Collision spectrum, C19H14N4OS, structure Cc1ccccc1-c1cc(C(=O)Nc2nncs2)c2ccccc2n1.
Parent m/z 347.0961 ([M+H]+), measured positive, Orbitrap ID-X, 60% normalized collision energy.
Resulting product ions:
strong (over 30%):
220.112 [C16H14N+] 219.104 [C16H13N+] 260.118 233.107 [C16H13N2+]
medium (5 to 30%):
251.094 217.089 [C16H11N+] 277.079 218.096 [C16H12N+]
